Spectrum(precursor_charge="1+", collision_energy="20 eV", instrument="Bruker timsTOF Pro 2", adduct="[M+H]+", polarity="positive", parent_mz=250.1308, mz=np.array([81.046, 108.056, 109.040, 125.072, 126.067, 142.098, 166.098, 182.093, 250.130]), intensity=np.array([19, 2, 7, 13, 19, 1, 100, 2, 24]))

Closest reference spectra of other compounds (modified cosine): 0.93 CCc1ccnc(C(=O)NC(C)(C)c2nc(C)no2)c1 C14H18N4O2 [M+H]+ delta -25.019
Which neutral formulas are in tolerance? C10H20ClN3O2 (-3.5 ppm), C11H15N5O2 (+3.8 ppm), C11H23NOS2 (+5.7 ppm), C10H19NO6 (+9.2 ppm), C8H19N5O2S (-9.7 ppm); 9 CHNOPSFCl formulas within 10 ppm
From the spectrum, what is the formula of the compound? C11H15N5O2
Assigned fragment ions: 166.098 C8H12N3O+, 126.067 C5H8N3O+, 125.072 C6H9N2O+, 109.040 C5H5N2O+, 81.046 C4H5N2+
Molecular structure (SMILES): Cc1noc(C(C)(C)NC(=O)Cn2cccn2)n1
So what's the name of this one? N-[2-(3-methyl-1,2,4-oxadiazol-5-yl)propan-2-yl]-2-(1H-pyrazol-1-yl)acetamide
